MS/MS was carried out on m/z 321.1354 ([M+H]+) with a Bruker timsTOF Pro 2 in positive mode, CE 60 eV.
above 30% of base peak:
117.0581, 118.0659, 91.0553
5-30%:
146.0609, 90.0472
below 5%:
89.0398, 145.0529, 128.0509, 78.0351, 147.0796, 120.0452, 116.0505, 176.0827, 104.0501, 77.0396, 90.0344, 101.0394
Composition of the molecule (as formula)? C18H16N4O2. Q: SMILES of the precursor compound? Cn1cnc(-c2ccc(OC(=O)c3cccnc3C3CC3)cc2)n1.
